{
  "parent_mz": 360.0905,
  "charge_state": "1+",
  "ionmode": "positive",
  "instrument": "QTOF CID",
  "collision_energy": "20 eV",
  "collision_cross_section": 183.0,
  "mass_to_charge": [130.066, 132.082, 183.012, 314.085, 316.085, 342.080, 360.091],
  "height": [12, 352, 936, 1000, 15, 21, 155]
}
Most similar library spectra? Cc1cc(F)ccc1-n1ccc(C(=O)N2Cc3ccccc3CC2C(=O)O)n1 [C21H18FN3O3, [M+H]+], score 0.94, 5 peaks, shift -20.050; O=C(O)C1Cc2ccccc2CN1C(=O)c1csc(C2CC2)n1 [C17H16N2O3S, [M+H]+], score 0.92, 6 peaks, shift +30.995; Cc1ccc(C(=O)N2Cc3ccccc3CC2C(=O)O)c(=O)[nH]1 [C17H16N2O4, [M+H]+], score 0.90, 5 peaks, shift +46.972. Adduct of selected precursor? [M+H]+. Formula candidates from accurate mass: C18H17NO5S (+1.3 ppm), C19H13N5OS (-2.4 ppm), C16H20ClFNO3P (-5.9 ppm), C14H8F3N9 (-6.3 ppm); 107 CHNOPSFCl formulas within 10 ppm. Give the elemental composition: C18H17NO5S. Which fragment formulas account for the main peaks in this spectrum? 314.085 C17H16NO3S+, 183.012 C8H7O3S+, 132.082 C9H10N+. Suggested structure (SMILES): CS(=O)(=O)c1cccc(C(=O)N2Cc3ccccc3CC2C(=O)O)c1.
